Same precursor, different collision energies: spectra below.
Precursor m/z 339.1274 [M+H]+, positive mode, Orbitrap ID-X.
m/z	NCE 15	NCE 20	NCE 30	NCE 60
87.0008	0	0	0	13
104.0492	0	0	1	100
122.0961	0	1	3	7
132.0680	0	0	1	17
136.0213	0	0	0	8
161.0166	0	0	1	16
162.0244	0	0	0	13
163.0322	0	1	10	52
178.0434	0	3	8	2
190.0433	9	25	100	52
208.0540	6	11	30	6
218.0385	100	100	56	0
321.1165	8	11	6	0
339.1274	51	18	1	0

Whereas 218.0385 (C10H8N3OS+) is the most intense fragment under gentle conditions, 104.0492 (C7H6N+) prevails under harsh ones.
Key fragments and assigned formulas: 321.1165 C18H17N4S+; 218.0385 C10H8N3OS+; 190.0433 C9H8N3S+; 161.0166 C8H5N2S+; 104.0492 C7H6N+. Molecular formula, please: C18H18N4OS. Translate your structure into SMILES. Cc1ccc(NC(=O)CSc2ncn(-c3ccccc3)n2)c(C)c1. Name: N-(2,4-dimethylphenyl)-2-[(1-phenyl-1H-1,2,4-triazol-3-yl)sulfanyl]acetamide.
